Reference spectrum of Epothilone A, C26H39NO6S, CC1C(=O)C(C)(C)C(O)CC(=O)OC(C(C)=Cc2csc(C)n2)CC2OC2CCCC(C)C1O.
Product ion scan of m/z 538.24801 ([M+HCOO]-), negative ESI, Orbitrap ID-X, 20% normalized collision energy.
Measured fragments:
492.24039 100 [C26H38NO6S-]
392.15167 82
44.99767 35
68.99760 21
182.06361 4
59.01329 3 [C2H3O2-]
322.14630 3
538.24738 3
127.07587 2
474.22903 2 [C26H36NO5S-]
